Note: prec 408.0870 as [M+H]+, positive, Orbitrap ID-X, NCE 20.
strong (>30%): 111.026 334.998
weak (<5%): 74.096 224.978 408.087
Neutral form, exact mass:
407.0796
In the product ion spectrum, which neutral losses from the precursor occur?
C4H11N (diethylamine) to 334.998
So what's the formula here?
C18H21N3O2S3
SMILES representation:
c12sccc1nc(SCC(=O)N(CC)CC)n(CCc1cccs1)c2=O
